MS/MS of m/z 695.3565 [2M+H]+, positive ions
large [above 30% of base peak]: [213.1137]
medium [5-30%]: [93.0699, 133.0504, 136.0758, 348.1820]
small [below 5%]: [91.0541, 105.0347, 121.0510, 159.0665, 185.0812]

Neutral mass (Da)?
347.1746
Deduce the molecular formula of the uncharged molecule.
C20H21N5O
Major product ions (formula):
348.1820 C20H22N5O+, 213.1137 C12H13N4+, 133.0504 C6H5N4+
Which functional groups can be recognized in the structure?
amide, nitrile, benzene ring, piperidine, pyrrolidine
Can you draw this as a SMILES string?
C1(N(C)C(=O)c2ccccc2)CC2CCC(C1)N2c1cnc(C#N)cn1
Which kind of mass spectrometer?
Bruker timsTOF Pro 2
Collision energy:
60 eV
Collision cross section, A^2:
246.5
